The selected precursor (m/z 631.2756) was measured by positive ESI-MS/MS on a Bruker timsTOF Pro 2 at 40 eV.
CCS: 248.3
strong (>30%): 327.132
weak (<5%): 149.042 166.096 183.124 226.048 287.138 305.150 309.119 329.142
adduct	[2M+Na]+
neutral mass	304.1423
formula	C16H20N2O4
rdbe	8
smiles	COCC(O)CN(C)C(=O)c1ncoc1-c1ccc(C)cc1
